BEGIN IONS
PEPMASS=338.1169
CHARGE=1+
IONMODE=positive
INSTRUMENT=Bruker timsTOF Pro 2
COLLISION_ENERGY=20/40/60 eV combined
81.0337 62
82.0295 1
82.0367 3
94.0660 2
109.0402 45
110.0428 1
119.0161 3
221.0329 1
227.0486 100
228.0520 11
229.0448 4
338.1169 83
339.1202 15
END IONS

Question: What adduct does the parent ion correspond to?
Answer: [M+H]+
Question: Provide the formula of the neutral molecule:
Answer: C15H19N3O4S
Question: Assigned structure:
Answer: c1cocc1CN(C)C(=O)c1cnn(C2CCS(=O)(=O)C2)c1C
